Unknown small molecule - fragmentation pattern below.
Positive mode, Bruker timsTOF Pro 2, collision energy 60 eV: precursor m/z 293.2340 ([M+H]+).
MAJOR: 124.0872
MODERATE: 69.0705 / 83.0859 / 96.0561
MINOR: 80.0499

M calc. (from [M+H]+): 293.2340 - 1.0073 = 292.2267 Da
With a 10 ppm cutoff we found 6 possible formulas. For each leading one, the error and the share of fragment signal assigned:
C16H28N4O +1.4 ppm, 100%
C13H29FN4O2 -2.5 ppm, 18%
C14H33N2O2P -4.2 ppm, 99%
C15H32O5 +6.0 ppm, 0%
C9H25FN10 +6.7 ppm, 18%
Coverage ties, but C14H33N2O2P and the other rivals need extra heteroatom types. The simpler C16H28N4O is right (+1.4 ppm; RDBE 5).
Major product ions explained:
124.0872 C6H10N3+, loss of C10H19NO
96.0561 C4H6N3+, loss of C12H23NO
83.0859 C6H11+, loss of C10H18N4O
69.0705 C5H9+, loss of C11H20N4O
Record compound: 3,3,5-trimethyl-N-[3-(1-methyl-1H-1,2,4-triazol-5-yl)propyl]cyclohexane-1-carboxamide [C16H28N4O] CC1CC(C(=O)NCCCc2ncnn2C)CC(C)(C)C1
